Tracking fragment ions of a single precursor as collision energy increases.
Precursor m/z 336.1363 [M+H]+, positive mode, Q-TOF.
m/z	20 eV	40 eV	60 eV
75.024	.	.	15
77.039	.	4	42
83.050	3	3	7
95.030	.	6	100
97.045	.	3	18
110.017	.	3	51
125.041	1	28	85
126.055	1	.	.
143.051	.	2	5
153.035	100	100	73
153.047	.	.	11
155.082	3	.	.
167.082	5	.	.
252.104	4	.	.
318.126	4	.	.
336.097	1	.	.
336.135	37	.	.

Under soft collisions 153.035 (C8H6FO2+) leads; under hard collisions 95.030 (C6H4F+) leads.
Label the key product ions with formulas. 153.035 C8H6FO2+; 125.041 C7H6FO+; 97.045 C6H6F+; 95.030 C6H4F+. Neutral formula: C16H18FN3O4. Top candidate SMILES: COc1cc(C(=O)NCC2CCOC2c2nc(C)no2)ccc1F. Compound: 4-fluoro-3-methoxy-N-{[(2S,3S)-2-(3-methyl-1,2,4-oxadiazol-5-yl)oxolan-3-yl]methyl}benzamide.
